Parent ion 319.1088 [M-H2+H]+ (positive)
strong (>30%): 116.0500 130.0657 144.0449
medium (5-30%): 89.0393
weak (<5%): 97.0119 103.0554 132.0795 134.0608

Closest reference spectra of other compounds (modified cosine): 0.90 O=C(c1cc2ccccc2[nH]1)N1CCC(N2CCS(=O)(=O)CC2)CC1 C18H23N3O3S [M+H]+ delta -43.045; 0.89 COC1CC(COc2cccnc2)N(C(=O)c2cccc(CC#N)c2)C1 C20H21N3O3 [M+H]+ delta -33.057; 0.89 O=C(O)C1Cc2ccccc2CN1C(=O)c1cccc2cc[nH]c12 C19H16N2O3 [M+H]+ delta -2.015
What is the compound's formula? C19H16N2O3
What's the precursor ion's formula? C19H15N2O3+
Which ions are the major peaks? 144.0449 C9H6NO+; 130.0657 C9H8N+; 116.0500 C8H6N+; 89.0393 C7H5+
Does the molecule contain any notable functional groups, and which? carboxylic acid, amide, nitrile, benzene ring
Canonical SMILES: N#CCc1cccc(C(=O)N2Cc3ccccc3CC2C(=O)O)c1
Instrument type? Bruker timsTOF Pro 2
Which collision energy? 40 eV
Collision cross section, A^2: 170.6
